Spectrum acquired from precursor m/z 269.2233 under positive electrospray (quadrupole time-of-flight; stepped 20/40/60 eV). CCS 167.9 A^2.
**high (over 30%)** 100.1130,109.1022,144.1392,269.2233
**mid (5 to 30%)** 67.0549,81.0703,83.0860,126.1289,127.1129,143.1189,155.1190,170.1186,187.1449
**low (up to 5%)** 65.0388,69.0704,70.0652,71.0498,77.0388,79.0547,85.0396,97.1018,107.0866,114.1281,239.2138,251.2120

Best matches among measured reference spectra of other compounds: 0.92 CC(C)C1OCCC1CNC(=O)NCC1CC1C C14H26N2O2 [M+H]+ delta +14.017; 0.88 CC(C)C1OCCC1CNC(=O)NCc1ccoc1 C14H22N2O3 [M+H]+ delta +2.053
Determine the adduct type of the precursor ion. [M+H]+
So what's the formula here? C15H28N2O2
What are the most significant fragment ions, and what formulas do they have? 144.1392 C8H18NO+; 127.1129 C8H15O+; 109.1022 C8H13+; 100.1130 C6H14N+; 83.0860 C6H11+
Annotated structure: CCC1(CNC(=O)NCC2CCOC2C(C)C)CC1
Identity: 3-[(1-ethylcyclopropyl)methyl]-1-{[(2R,3R)-2-(propan-2-yl)oxolan-3-yl]methyl}urea
